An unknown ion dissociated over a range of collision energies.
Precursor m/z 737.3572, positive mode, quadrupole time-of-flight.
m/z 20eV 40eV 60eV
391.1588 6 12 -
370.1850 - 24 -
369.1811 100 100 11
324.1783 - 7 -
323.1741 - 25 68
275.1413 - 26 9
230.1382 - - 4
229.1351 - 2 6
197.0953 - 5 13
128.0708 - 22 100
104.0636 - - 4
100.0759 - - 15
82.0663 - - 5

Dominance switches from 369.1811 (C21H25N2O4+) to 128.0708 (C6H10NO2+) across the collision energy range.
{"adduct": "[2M+H]+", "formula": "C21H24N2O4", "smiles": "O=C(CN1CCCC1C(=O)O)NCc1ccc(COc2ccccc2)cc1"}
